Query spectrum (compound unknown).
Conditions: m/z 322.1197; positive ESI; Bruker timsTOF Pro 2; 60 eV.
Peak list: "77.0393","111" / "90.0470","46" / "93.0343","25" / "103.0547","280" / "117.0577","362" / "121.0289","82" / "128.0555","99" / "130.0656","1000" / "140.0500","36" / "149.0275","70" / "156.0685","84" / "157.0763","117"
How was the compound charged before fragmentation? [M+H]+. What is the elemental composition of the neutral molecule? C18H15N3O3. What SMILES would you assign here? O=C(O)c1ccc(C(=O)NCc2ccccc2-n2cccn2)cc1.
